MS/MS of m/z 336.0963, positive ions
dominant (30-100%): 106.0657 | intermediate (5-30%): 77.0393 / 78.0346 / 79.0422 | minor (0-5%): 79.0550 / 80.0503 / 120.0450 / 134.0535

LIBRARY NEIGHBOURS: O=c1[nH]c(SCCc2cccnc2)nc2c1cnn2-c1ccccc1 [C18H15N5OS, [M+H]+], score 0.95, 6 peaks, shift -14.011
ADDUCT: [M+H]+
CANDIDATE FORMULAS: C13H13F4N3O3 (-0.8 ppm), C17H16F2NO2P (+1.0 ppm), C16H12F3N3O2 (+2.6 ppm); 81 CHNOPSFCl formulas within 10 ppm
FORMULA: C16H12F3N3O2
GROUPS: amide; benzene ring; pyridine; trifluoromethyl
SMILES: CC(C(=O)Nc1cccc2oc(C(F)(F)F)nc12)c1cccnc1
NAME: 2-(pyridin-3-yl)-N-[2-(trifluoromethyl)-1,3-benzoxazol-4-yl]propanamide
INSTRUMENT: Bruker timsTOF Pro 2
COLLISION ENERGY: 60 eV
CCS: 175.1
